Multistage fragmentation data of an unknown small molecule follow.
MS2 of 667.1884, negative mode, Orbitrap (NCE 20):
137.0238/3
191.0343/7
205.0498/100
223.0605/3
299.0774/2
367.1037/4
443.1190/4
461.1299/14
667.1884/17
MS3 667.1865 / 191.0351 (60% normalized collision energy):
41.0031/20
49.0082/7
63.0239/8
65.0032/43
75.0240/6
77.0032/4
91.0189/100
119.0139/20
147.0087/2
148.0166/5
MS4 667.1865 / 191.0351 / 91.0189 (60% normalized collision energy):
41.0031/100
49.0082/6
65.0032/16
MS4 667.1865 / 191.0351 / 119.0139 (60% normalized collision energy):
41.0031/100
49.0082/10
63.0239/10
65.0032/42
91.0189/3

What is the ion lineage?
C30H35O17-, minus C20H28O13 gives C10H7O4-, minus C4H4O3 gives C6H3O-
C30H35O17-, minus C20H28O13 gives C10H7O4-, minus C3H4O2 gives C7H3O2-
Ion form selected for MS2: [M-H]-. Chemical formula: C30H36O17. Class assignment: Phenylpropanoids and polyketides > Cinnamic acids and derivatives. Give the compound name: Tenuifoliside B. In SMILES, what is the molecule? C(O)C1OC(CO)(OC2OC(COC(=O)c3ccc(O)cc3)C(O)C(O)C2O)C(OC(=O)C=Cc2cc(OC)c(O)c(OC)c2)C1O.
